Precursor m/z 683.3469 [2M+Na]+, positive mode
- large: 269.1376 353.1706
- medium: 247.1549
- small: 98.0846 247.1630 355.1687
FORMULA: C16H22N6O2
FRAGMENTS: 353.1706 C16H22N6NaO2+, 269.1376 C13H18N4NaO+, 247.1549 C13H19N4O+
SMILES: Cc1noc(C2CN(C(=O)c3nc(C)c(C)nc3C)CCN2C)n1
INSTRUMENT: Bruker timsTOF Pro 2
COLLISION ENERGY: stepped 20/40/60 eV
CCS: 248.3
